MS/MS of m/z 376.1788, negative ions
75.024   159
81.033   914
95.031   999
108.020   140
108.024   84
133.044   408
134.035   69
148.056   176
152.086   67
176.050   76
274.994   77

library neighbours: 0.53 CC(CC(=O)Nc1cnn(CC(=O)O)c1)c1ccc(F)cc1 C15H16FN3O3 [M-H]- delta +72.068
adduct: [M+HCOO]-
candidate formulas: C17H22FN5O (-0.7 ppm), C9H26FN7O3S (+1.2 ppm), C11H27ClFN5O3 (+5.9 ppm), C17H25N5S (-7.5 ppm), C13H28ClF2N3O2 (-9.7 ppm); 27 CHNOPSFCl formulas within 10 ppm
formula: C17H22FN5O
fragments: 148.056 C9H7FN-, 133.044 C9H6F-, 108.020 C4H2N3O-, 95.031 C6H4F-, 75.024 C6H3-
name: 3-{1-[2-(dimethylamino)ethyl]-1H-pyrazol-4-yl}-1-(5-fluoro-2,3-dihydro-1H-inden-1-yl)urea
smiles: CN(C)CCn1cc(NC(=O)NC2CCc3cc(F)ccc32)cn1
instrument: Bruker timsTOF Pro 2
collision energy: 60 eV
ccs: 200.2
